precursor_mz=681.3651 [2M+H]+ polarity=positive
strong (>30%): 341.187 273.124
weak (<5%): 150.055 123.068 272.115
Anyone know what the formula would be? C20H24N2O3
Compound: N-(1-cyclopropylethyl)-6-ethyl-N-(4-methoxyphenyl)-2-oxo-1,2-dihydropyridine-4-carboxamide
Candidate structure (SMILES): O=C(c1cc(CC)[nH]c(=O)c1)N(c1ccc(OC)cc1)C(C)C1CC1
Instrument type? Bruker timsTOF Pro 2
Which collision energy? stepped 20/40/60 eV
Collision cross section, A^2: 270.6
